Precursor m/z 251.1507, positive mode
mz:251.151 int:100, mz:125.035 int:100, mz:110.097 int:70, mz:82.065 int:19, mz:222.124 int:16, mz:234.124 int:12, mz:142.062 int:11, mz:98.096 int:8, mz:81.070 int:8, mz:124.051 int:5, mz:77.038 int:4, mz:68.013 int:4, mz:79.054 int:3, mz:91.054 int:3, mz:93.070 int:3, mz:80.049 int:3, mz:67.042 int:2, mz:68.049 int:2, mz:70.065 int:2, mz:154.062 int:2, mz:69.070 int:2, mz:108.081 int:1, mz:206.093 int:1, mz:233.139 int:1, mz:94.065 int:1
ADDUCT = [M+H]+
CANDIDATE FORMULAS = C12H18N4O2 (+1.8 ppm), C9H19FN4O3 (-2.8 ppm), C11H23ClN2O2 (-5.5 ppm), C11H22O6 (+7.1 ppm); 7 CHNOPSFCl formulas within 10 ppm
FORMULA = C12H18N4O2
SMILES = C1CCC12NCCC2NC(=O)c1cc(O)n(C)n1
INSTRUMENT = Bruker timsTOF Pro 2
COLLISION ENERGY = stepped 20/40/60 eV
CCS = 159.4
